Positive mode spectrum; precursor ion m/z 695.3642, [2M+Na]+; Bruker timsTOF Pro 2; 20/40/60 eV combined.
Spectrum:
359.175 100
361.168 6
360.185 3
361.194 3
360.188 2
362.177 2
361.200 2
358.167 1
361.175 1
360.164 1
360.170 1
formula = C18H28N2O2S
rdbe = 6
